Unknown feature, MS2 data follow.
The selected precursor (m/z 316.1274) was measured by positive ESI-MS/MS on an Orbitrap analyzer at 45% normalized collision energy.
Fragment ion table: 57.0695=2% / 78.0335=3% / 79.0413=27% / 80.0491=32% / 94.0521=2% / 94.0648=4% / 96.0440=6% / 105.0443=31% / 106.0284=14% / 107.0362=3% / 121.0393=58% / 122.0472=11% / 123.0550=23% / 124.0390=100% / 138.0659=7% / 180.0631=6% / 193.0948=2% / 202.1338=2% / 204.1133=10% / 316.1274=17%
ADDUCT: [M+H]+
FORMULA: C14H16F3N3O2
SMILES: N1(C(=O)c2ccncc2)N=C(CC(C)C)CC1(O)C(F)(F)F
